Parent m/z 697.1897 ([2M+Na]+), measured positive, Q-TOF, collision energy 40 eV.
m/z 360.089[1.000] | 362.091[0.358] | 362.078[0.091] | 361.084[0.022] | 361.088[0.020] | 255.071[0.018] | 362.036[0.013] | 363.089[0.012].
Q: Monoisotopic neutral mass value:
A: 337.0993
Q: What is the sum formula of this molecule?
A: C16H17ClFN3O2
